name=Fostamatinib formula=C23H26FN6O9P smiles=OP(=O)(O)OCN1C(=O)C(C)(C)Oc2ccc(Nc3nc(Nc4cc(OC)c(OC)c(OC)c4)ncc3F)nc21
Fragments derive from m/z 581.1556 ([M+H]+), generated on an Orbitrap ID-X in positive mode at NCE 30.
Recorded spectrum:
365.080:134 463.172:126 483.178:999
